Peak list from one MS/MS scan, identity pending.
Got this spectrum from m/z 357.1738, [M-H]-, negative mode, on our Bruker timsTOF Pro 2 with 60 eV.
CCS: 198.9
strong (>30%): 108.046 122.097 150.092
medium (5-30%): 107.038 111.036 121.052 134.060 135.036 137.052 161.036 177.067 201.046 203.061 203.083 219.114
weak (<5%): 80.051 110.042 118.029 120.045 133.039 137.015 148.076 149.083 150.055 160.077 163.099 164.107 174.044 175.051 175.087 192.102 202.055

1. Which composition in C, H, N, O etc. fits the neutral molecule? C19H23FN4O2
2. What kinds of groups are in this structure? amide; phenol; aniline nitrogen; pyridine; piperazine; aryl fluoride
3. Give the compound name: 4-[4-(5-fluoropyridin-2-yl)piperazine-1-carbonyl]-6-(2-methylpropyl)pyridin-2-ol
4. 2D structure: CC(C)Cc1cc(C(=O)N2CCN(c3ccc(F)cn3)CC2)cc(O)n1
